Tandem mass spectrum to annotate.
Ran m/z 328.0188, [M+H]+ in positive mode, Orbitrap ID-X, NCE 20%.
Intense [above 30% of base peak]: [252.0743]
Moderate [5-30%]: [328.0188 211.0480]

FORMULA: C13H8F3N3S2
SMILES: Cc1nnc(Sc2ccnc3cc(C(F)(F)F)ccc23)s1
NAME: 4-[(5-methyl-1,3,4-thiadiazol-2-yl)sulfanyl]-7-(trifluoromethyl)quinoline
